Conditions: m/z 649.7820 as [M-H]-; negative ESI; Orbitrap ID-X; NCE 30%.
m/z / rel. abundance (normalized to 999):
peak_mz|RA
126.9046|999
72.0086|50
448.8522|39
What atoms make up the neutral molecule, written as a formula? C15H12I3NO4
Identify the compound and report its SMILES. NC(Cc1cc(I)c(Oc2ccc(O)c(I)c2)c(I)c1)C(=O)O
Can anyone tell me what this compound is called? liothyronine
Detected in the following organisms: Homo sapiens
